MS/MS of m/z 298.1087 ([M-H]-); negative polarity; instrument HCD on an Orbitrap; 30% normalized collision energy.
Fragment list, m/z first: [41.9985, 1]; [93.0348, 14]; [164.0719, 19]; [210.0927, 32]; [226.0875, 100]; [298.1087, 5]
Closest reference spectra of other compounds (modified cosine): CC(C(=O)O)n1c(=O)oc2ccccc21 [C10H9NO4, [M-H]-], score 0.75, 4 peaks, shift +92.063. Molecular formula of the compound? C17H17NO4. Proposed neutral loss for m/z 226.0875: C3H4O2. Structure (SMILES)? CCOc1ccc(C(=O)NCc2cccc(C(=O)O)c2)cc1.
